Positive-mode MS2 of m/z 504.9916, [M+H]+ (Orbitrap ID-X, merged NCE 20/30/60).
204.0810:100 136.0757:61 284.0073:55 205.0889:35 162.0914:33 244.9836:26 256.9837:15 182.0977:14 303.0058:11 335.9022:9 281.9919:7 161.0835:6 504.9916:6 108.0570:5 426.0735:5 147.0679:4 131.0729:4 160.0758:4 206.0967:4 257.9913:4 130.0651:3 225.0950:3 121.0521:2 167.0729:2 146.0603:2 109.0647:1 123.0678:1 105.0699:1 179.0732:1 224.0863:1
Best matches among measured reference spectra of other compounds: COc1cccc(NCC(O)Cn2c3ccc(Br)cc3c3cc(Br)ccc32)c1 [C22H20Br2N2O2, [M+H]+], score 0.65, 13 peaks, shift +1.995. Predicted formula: C22H19Br2FN2O. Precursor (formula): C22H20Br2FN2O+. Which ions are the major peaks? 284.0073 C15H11BrN+; 162.0914 C10H12NO+; 136.0757 C8H10NO+. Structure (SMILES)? COc1cccc(NCC(F)Cn2c3ccc(Br)cc3c3cc(Br)ccc32)c1. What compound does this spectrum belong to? P7C3-A20.
